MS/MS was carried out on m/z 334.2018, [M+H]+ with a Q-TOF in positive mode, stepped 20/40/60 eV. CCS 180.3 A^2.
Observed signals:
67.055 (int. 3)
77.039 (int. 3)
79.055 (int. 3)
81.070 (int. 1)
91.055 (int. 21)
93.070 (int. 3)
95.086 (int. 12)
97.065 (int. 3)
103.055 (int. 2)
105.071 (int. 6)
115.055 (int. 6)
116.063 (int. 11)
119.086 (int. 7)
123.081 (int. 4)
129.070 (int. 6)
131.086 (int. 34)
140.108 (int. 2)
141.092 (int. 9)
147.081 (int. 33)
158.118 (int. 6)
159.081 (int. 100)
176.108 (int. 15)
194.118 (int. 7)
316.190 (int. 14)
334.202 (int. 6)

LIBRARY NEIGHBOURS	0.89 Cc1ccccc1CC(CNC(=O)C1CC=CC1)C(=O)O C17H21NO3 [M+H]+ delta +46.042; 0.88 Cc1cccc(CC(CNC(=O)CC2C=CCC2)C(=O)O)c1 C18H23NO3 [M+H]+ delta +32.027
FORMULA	C19H27NO4
GROUPS	carboxylic acid, amide, benzene ring
NAME	2-[(3-methylphenyl)methyl]-3-[3-(oxan-4-yl)propanamido]propanoic acid
SMILES	Cc1cccc(CC(CNC(=O)CCC2CCOCC2)C(=O)O)c1
